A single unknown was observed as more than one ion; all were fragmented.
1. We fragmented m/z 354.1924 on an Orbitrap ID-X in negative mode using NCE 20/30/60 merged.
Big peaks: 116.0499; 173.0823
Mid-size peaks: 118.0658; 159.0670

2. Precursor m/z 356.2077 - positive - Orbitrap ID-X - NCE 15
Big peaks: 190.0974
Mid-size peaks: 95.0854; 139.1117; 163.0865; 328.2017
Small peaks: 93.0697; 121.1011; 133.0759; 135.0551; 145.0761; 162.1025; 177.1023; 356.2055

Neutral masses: 355.1997 from 354.1924 as [M-H]-; 355.2004 from 356.2077 as [M+H]+.
1. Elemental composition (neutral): C19H25N5O2
2. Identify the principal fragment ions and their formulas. from the [M-H]- precursor, 173.0823 C9H9N4-, 159.0670 C8H7N4-, 118.0658 C8H8N-
3. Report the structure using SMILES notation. Cc1ccc(-c2nnn(CC(=O)NC3CCCC34CCOCC4)n2)cc1
